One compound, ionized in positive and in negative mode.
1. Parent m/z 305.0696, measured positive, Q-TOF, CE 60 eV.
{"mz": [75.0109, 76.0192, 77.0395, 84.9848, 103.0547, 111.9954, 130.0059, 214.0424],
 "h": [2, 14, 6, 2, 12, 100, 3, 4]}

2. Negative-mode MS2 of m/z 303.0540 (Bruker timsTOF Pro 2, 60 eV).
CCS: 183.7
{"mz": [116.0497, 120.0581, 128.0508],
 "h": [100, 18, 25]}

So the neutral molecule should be 304.0623 from 305.0696 as [M+H]+; 304.0613 from 303.0540 as [M-H]-.
Chemical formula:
C15H13ClN2O3
List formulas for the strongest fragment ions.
from the [M+H]+ precursor, 111.9954 C5H3ClN+; 103.0547 C8H7+; 77.0395 C6H5+; 76.0192 C5H2N+
What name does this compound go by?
2-[(4-chloropyridin-2-yl)formamido]-3-phenylpropanoic acid
Any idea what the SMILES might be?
O=C(NC(Cc1ccccc1)C(=O)O)c1cc(Cl)ccn1
